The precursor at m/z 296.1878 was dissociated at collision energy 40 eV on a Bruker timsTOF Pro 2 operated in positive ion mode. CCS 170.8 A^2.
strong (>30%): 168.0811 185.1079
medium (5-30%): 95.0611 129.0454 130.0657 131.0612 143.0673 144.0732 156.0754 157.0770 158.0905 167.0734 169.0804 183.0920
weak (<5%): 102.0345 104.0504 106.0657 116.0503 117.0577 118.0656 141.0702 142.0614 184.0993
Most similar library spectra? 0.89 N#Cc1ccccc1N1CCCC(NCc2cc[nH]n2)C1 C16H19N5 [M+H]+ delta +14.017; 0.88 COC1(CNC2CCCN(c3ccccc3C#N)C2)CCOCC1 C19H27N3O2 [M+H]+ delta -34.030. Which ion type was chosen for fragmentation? [M+H]+. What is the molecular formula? C17H21N5. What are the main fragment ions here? 185.1079 C12H13N2+; 168.0811 C12H10N+; 167.0734 C12H9N+; 157.0770 C10H9N2+; 131.0612 C8H7N2+; 130.0657 C9H8N+; 129.0454 C8H5N2+; 95.0611 C5H7N2+. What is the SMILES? Cc1c[nH]nc1CNC1CCCN(c2ccccc2C#N)C1.
